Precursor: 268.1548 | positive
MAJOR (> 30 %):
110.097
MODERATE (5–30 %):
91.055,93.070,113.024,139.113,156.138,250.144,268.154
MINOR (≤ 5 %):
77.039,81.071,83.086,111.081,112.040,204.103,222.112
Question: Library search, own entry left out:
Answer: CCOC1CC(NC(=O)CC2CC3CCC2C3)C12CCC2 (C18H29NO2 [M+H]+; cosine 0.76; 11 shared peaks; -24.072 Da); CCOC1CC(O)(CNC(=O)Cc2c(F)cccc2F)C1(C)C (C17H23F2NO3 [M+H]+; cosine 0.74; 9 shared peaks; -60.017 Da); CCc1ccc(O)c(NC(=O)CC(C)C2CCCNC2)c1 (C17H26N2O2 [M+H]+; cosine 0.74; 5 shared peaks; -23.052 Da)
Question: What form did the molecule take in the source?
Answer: [M+H]+
Question: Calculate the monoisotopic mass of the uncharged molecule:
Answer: 267.1471
Question: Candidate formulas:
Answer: C14H21NO4 (+1.7 ppm), C11H22FNO5 (-2.5 ppm), C15H17N5 (-3.3 ppm), C9H22ClN5O2 (+4.9 ppm), C12H26FNS2 (-5.8 ppm); 11 CHNOPSFCl formulas within 10 ppm
Question: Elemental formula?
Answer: C14H21NO4
Question: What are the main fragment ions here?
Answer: 250.144 C14H20NO3+, 156.138 C9H18NO+, 113.024 C5H5O3+, 110.097 C7H12N+, 93.070 C7H9+
Question: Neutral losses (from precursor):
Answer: H2O (water) to 250.144
Question: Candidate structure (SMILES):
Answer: CCOC1CC(NC(=O)C2CC2C(=O)O)C12CCC2
Question: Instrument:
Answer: Bruker timsTOF Pro 2
Question: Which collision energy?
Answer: 20 eV
Question: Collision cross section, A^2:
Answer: 163.3
